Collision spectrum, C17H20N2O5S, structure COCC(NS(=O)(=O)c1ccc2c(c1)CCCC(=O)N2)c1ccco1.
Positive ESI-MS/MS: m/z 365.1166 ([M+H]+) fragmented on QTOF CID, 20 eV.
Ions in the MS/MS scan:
95.051 / 81 "C6H7O+", 97.066 / 45 "C6H9O+", 125.061 / 458 "C7H9O2+", 141.079 / 50 "C7H11NO2+", 224.038 / 161 "C10H10NO3S+", 241.064 / 89 "C10H13N2O3S+", 269.130 / 83, 333.091 / 87 "C16H17N2O4S+", 365.117 / 999 "C17H21N2O5S+"
